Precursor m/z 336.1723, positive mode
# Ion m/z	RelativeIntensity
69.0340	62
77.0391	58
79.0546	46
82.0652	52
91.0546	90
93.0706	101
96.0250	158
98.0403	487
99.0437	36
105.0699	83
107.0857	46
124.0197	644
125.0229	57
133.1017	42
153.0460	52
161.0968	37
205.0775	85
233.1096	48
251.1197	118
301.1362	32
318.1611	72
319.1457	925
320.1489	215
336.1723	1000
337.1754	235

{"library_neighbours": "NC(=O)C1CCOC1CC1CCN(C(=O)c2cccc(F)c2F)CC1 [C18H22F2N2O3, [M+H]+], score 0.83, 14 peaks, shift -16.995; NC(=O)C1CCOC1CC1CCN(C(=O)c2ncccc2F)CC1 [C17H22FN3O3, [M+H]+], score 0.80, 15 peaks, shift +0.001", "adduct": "[M+H]+", "formula": "C17H22FN3O3", "precursor_ion": "C17H23FN3O3+", "fragments": "319.1457 C17H20FN2O3+; 124.0197 C6H3FNO+; 98.0403 C5H5FN+", "name": "(2R,3R)-2-{[1-(3-fluoropyridine-4-carbonyl)piperidin-4-yl]methyl}oxolane-3-carboxamide", "smiles": "NC(=O)C1CCOC1CC1CCN(C(=O)c2ccncc2F)CC1", "instrument": "Bruker timsTOF Pro 2", "collision_energy": "20/40/60 eV combined", "ccs": "177.4"}
